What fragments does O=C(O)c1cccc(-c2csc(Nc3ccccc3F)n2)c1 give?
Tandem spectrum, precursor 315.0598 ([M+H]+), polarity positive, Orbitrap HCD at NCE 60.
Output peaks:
strong (>30%): 148.0216 135.0263 134.0185 91.0541
medium (5-30%): 176.0167 161.0056 150.0373 149.0295 137.0510 123.0262 117.0572 106.0650
